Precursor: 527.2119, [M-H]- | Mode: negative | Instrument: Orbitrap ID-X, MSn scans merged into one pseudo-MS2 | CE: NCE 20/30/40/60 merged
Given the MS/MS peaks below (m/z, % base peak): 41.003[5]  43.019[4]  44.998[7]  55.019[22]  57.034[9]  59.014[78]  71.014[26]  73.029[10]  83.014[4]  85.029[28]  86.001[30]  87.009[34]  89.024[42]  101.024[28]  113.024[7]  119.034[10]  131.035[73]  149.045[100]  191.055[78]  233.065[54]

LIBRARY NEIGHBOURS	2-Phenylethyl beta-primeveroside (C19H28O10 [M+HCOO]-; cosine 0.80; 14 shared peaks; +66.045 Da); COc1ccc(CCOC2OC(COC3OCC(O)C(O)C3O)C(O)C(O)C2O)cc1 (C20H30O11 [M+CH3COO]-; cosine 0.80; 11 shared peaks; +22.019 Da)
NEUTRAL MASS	528.2207
CANDIDATE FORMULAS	C23H35F3O10 (+1.8 ppm), C24H38Cl2N6OS (-2.5 ppm), C25H36O12 (-2.8 ppm); 192 CHNOPSFCl formulas within 5 ppm
FORMULA	C25H36O12
FRAGMENTS	233.065 C9H13O7-, 191.055 C7H11O6-, 149.045 C5H9O5-, 131.035 C5H7O4-, 89.024 C3H5O3-, 87.009 C3H3O3-, 86.001 C3H2O3-, 59.014 C2H3O2-
SMILES	OCC=CC#CC#CC=CCCC(CCO)OC1OC(CO)C(O)C(O)C1OC1OCC(O)C(O)C1O
NAME	Coreoside b
